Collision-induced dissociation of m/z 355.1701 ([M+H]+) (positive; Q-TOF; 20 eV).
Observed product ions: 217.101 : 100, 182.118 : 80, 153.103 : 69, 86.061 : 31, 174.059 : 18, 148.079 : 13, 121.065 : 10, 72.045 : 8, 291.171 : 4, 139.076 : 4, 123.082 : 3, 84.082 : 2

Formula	C17H26N2O4S
Smiles	c1cc(CC)oc1C1COCCN1C(=O)NCC1(S(C)=O)CCC1
